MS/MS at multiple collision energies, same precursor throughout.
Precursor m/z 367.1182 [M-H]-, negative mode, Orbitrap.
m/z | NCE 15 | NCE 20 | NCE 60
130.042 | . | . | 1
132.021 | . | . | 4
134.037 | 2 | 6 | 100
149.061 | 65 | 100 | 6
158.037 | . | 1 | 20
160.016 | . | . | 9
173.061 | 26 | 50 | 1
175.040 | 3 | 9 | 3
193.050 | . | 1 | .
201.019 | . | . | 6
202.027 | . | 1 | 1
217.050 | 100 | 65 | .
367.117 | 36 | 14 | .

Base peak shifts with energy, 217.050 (C12H9O4-) first, then 134.037 (C8H6O2-) at the top of the ramp.
fragments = 217.050 C12H9O4-; 173.061 C11H9O2-; 158.037 C10H6O2-; 149.061 C9H9O2-; 134.037 C8H6O2-
formula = C21H20O6
class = Linear diarylheptanoids
name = curcumin
smiles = COc1cc(C=CC(=O)CC(=O)C=Cc2ccc(O)c(OC)c2)ccc1O
main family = Zingiberaceae
